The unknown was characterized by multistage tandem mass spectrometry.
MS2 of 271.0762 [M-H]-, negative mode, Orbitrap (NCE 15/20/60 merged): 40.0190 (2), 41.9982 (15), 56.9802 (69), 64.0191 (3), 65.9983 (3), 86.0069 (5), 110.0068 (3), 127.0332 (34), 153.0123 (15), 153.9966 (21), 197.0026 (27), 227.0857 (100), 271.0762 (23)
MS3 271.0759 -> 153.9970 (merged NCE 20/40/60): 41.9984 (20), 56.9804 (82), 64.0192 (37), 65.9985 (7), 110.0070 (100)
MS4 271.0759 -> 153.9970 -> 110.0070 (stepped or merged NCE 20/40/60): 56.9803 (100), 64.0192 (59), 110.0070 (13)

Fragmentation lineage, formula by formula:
C11H15N2O4S- -(C5H11NO2)-> C6H4NO2S- -(CO2)-> C5H4NS-
FORMULA	C11H16N2O4S
SMILES	C(CNC(=O)OC(C)(C)C)c1nc(C(=O)O)cs1
